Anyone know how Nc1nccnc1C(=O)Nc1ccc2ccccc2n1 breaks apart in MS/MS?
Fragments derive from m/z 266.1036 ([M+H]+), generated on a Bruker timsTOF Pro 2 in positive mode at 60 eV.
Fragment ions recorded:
77.039 4 C6H5+
94.041 15 C4H4N3+
101.039 15
128.050 100 C9H6N+
145.077 19 C9H9N2+
